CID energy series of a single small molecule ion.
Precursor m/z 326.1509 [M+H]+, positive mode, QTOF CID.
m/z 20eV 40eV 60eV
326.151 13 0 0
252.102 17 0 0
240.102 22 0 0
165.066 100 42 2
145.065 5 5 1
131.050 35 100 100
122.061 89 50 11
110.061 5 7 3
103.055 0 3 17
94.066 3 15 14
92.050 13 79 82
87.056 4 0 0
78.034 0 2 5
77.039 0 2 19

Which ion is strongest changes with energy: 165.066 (C8H9N2O2+) at the low end, 131.050 (C9H7O+) at the high end.
Q: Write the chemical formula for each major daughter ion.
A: 165.066 C8H9N2O2+, 131.050 C9H7O+, 122.061 C7H8NO+, 103.055 C8H7+, 94.066 C6H8N+, 92.050 C6H6N+, 77.039 C6H5+
Q: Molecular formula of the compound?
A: C18H19N3O3
Q: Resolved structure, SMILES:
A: COc1ncccc1CNC(=O)N(C)Cc1cc2ccccc2o1
